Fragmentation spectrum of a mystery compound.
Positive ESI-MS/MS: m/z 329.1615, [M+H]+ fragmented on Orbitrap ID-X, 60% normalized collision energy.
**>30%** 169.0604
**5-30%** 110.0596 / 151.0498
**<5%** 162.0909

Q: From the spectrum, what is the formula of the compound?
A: C17H20N4O3
Q: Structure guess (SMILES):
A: Cc1cccc(OC2CCN(C(=O)c3cc4n(n3)CCCO4)C2)n1
